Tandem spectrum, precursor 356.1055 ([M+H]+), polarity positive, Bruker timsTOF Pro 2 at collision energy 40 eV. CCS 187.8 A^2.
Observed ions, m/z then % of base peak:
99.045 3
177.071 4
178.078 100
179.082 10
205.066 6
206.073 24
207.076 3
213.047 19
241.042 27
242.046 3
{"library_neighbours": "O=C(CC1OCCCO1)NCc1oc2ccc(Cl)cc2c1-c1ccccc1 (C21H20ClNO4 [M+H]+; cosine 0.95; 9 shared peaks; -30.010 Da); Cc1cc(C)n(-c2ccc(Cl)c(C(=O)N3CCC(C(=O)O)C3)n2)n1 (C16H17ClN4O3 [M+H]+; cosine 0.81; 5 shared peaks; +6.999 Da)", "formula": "C20H18ClNO3", "fragments": "241.042 C15H10ClO+, 213.047 C14H10Cl+, 206.073 C12H13ClN+, 205.066 C15H9O+, 178.078 C14H10+, 177.071 C14H9+, 99.045 C5H7O2+", "smiles": "O=C(NCc1oc2ccc(Cl)cc2c1-c1ccccc1)C1CCOC1", "name": "N-[(5-chloro-3-phenyl-1-benzofuran-2-yl)methyl]oxolane-3-carboxamide"}
